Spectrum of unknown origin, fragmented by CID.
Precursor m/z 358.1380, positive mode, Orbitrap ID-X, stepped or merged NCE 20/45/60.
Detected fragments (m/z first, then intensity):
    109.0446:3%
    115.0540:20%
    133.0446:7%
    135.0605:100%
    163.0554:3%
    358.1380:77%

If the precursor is [M+H]+, then M = 358.1380 - 1.0073 = 357.1307 Da.
Taking C19H20FN3OS from the 40 candidates at 5 ppm (-1.1 ppm error, RDBE 11).
Annotated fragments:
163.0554 C10H8FO+, loss of C9H13N3S
135.0605 C9H8F+, loss of C10H13N3OS
133.0446 C9H6F+, loss of C10H15N3OS
115.0540 C9H7+, loss of C10H14FN3OS
109.0446 C7H6F+, loss of C12H15N3OS; fluorobenzyl
Assign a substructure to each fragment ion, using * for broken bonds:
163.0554 *C(=O)C1(c2ccc(F)cc2)CC1
135.0605 *C1(c2ccc(F)cc2)CC1
133.0446 *C1(c2ccc(F)cc2)CC1
115.0540 *c1ccc(C2(*)CC2)cc1
Candidate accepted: c1cc(C2(C(=O)N3CC4CN(c5nccs5)CC4C3)CC2)ccc1F, C19H20FN3OS.
